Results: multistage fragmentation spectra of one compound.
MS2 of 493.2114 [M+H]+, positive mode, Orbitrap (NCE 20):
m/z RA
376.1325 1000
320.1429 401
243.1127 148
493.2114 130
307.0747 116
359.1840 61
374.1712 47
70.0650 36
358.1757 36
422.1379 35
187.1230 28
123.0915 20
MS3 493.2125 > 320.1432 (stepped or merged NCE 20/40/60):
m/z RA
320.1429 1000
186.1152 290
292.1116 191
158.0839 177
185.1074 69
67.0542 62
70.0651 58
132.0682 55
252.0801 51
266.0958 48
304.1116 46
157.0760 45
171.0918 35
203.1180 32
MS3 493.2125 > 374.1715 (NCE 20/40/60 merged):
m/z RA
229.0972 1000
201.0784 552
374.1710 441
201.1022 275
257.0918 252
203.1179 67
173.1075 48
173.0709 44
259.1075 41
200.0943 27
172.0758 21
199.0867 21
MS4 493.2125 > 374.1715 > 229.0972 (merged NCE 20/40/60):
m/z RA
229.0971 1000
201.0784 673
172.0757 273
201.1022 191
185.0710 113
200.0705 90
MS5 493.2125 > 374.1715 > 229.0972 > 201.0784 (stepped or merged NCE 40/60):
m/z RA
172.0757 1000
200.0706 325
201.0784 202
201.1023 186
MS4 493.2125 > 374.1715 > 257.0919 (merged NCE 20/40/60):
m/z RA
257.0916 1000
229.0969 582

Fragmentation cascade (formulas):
C23H33N4O6S+ -(C7H11NO4)-> C16H22N3O2S+
{"formula": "C23H32N4O6S", "smiles": "c12cc(S(=O)(=O)N3CCCC3)ccc1N1CCCCC1C(=O)N2CC(=O)NCC1COCCO1"}
